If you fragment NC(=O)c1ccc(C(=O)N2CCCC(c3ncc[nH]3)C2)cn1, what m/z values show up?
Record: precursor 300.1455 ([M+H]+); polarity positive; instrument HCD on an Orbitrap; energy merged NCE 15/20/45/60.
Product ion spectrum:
abundant, > 30 % at m/z 300.145 [C15H18N5O2+].
less abundant, 5–30 % at m/z 78.034 [C5H4N+],95.060 [C5H7N2+],135.092 [C8H11N2+],139.050,149.035 [C7H5N2O2+],178.098 [C9H12N3O+],255.124 [C14H15N4O+].
